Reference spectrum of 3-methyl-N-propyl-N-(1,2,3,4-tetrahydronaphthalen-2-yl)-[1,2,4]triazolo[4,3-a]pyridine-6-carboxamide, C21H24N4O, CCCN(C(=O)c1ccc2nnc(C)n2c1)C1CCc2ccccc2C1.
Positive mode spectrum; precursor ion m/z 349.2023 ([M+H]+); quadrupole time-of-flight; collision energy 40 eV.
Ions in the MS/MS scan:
strong (>30%): 219.125 162.067
medium (5-30%): 134.072 349.202 150.103 188.144 177.077 131.086 108.056 110.072
weak (<5%): 217.110 132.056 93.045 129.071 160.051 133.063 107.061 307.155
CCS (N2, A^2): 190.0
